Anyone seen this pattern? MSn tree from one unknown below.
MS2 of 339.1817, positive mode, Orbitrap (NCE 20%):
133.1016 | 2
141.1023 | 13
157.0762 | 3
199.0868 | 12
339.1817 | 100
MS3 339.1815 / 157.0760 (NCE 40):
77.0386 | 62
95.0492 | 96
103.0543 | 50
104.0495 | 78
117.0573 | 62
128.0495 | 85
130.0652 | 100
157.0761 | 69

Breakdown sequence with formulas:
C19H23N4O2+, minus C9H14N2O2 gives C10H9N2+
ADDUCT	[M+H]+
FORMULA	C19H22N4O2
SMILES	O=C1CC2(CCN(C(=O)CCc3cnn(-c4ccccc4)c3)C2)CN1
